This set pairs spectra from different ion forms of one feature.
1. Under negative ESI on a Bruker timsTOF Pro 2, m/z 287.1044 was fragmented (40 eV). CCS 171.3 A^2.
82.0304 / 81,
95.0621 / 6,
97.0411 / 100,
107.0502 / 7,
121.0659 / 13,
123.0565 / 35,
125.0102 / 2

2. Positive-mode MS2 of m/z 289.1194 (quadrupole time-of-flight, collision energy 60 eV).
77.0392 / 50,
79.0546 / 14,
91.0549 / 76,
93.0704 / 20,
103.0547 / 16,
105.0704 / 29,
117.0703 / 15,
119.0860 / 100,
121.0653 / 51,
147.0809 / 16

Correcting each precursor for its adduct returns 288.1117 from 287.1044 as [M-H]-; 288.1121 from 289.1194 as [M+H]+.
formula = C15H16N2O4
fragments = from the [M-H]- precursor, 123.0565 C6H7N2O-, 121.0659 C8H9O-, 107.0502 C7H7O-, 97.0411 C4H5N2O-, 82.0304 C4H4NO-
smiles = Cc1ccc2c(c1)CN(Cc1nc(C(=O)O)co1)CCO2
